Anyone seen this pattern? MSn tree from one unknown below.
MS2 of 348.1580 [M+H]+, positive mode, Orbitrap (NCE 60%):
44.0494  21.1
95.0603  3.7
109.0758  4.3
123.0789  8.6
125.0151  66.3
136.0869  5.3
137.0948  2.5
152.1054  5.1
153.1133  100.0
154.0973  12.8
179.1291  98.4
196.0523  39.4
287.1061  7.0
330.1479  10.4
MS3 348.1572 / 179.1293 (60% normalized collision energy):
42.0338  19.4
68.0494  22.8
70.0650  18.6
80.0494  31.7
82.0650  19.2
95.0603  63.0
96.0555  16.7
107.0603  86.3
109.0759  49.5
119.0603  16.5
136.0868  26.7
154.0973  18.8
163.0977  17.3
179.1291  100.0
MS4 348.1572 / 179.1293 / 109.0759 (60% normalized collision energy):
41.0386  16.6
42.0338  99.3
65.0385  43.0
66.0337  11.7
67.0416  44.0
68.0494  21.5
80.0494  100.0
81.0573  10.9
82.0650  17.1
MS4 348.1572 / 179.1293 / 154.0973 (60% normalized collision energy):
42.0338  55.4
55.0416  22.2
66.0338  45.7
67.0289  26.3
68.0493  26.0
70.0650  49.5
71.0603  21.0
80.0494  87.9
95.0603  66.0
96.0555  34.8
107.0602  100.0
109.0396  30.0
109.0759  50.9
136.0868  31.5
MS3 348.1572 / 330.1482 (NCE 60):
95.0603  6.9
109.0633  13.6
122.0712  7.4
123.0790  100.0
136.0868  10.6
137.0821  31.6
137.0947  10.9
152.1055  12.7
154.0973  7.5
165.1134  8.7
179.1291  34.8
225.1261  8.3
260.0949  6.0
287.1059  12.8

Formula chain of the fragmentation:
C17H23ClN5O+, minus C8H8ClNO gives C9H15N4+
C17H23ClN5O+, minus H2O gives C17H21ClN5+
Question: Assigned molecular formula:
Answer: C17H22ClN5O
Question: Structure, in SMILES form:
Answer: C(=O)(Cc1ccc(Cl)cc1)NCCNc1nc(C)cc(N(C)C)n1
